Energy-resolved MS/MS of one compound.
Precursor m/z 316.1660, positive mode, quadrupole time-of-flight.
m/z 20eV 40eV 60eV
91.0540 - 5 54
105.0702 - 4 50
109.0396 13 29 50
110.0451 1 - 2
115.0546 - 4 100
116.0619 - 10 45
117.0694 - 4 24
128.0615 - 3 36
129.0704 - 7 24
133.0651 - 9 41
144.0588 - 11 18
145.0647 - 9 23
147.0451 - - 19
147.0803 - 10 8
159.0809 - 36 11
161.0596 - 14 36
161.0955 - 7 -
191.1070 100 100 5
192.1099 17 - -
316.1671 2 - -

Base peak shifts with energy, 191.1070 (C12H15O2+) first, then 115.0546 (C9H7+) at the top of the ramp.
Q: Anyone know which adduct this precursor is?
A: [M+H]+
Q: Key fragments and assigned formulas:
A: 191.1070 C12H15O2+, 161.0596 C10H9O2+, 159.0809 C11H11O+, 147.0451 C9H7O2+, 145.0647 C10H9O+, 144.0588 C10H8O+, 133.0651 C9H9O+, 129.0704 C10H9+
Q: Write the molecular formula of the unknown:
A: C17H21N3O3
Q: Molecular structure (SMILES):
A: C=CCc1cc(CNC(=O)c2cnn(C)c2)cc(OC)c1OC
